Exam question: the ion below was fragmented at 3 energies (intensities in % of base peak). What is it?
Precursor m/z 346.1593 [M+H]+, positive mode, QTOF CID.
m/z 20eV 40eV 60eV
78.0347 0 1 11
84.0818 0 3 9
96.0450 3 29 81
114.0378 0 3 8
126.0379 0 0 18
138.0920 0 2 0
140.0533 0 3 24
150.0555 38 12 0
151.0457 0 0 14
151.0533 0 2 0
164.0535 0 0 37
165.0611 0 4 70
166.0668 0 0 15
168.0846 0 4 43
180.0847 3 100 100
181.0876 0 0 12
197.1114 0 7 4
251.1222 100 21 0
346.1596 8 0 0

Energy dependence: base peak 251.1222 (C13H19N2OS+) at low CE -> 180.0847 (C10H14NS+) at high CE.
{"formula": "C18H23N3O2S", "smiles": "CCc1csc(C2CCCN(C(=O)CCn3ccccc3=O)C2)n1"}
